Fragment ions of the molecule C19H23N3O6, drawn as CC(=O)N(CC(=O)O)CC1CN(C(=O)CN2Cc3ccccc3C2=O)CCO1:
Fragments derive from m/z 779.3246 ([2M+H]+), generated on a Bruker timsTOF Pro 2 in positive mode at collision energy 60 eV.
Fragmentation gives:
strong (>30%): 146.061 [C9H8NO+] 174.056 [C10H8NO2+]
medium (5-30%): 348.157 [C17H22N3O5+] 302.150 [C16H20N3O3+]
weak (<5%): 372.157 [C19H22N3O5+]
CCS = 252.2
